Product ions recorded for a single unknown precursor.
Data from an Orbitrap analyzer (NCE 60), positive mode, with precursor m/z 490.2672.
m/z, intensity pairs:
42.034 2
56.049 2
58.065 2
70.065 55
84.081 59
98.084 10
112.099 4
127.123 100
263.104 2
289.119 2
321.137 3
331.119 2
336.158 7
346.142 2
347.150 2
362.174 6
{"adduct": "[M+H]+", "formula": "C25H31N9O2", "name": "golidocitinib", "smiles": "COc1nn(C)cc1Nc1nccc(-c2c[nH]c3c(NC(=O)C(C)N4CCN(C)CC4)cccc23)n1"}
